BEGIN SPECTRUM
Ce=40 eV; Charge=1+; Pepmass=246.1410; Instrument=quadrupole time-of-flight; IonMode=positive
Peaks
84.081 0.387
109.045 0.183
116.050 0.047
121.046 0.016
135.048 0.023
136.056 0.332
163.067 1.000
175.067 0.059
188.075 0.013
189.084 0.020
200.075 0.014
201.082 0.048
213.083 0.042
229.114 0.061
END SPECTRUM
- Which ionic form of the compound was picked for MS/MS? [M+H]+
- Neutral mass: 245.1328
- Can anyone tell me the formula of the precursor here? C14H17FN3+
- Anyone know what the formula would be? C14H16FN3
- Annotation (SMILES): Fc1cccc(-c2c[nH]c(C3CCCCN3)n2)c1
